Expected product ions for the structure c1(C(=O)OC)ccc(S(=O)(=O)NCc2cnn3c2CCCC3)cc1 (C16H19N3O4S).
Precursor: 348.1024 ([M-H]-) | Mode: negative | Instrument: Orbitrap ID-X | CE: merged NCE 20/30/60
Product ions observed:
S (30-100%)	214.018, 150.056, 135.033, 348.102
M (5-30%)	91.043
W (0-5%)	284.140
